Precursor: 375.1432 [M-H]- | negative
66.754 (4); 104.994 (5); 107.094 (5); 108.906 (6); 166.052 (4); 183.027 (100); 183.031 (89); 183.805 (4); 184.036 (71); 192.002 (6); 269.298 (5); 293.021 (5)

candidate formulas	C19H19F3N4O (-1.6 ppm), C19H24F4OS (+5.5 ppm), C16H21ClN8O (-5.9 ppm), C17H21FN6OS (+6.2 ppm), C13H21F5N4O3 (-7.7 ppm); 106 CHNOPSFCl formulas within 10 ppm
formula	C19H19F3N4O
name	2-[2-(1,3-dimethyl-1H-pyrazol-4-yl)pyrrolidine-1-carbonyl]-6-(trifluoromethyl)-1H-indole
smiles	Cc1nn(C)cc1C1CCCN1C(=O)c1cc2ccc(C(F)(F)F)cc2[nH]1
instrument	Bruker timsTOF Pro 2
collision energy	60 eV
ccs	196.9
